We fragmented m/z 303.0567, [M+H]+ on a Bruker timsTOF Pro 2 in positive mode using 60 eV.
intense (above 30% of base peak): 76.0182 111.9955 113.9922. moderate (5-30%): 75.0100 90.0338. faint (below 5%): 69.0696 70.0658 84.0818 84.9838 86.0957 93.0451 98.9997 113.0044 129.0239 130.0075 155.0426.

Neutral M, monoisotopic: 302.0492
Can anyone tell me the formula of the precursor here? C12H16ClN2O3S+
If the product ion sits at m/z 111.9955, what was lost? C7H13NO3S
Deduce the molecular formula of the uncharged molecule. C12H15ClN2O3S
How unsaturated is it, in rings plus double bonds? 6
Structure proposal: CC(NC(=O)CS(=O)(=O)c1ncccc1Cl)C1CC1
